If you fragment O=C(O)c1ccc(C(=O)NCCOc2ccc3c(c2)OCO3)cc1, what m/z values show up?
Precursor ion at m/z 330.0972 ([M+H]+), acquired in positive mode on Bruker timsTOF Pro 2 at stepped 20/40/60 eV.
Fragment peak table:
121.0285 17 C7H5O2+
149.0237 41 C8H5O3+
149.0369 5
192.0659 100 C10H10NO3+
